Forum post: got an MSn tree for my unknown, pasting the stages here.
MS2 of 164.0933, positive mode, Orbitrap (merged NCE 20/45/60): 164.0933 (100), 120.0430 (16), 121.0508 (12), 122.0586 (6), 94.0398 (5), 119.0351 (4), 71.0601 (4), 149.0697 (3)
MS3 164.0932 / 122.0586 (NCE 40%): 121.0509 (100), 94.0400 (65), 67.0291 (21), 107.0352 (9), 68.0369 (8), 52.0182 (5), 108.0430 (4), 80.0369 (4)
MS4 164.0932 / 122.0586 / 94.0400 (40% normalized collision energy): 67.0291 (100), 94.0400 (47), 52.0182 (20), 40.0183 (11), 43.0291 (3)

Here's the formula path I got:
C7H10N5+, minus C2H4N gives C5H6N4+, minus CH2N gives C4H4N3+
{"adduct": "[M+H]+", "formula": "C7H9N5", "class": "Purines and purine derivatives", "smiles": "CN(C)c1ncnc2nc[nH]c12", "name": "6-dimethylaminopurine"}
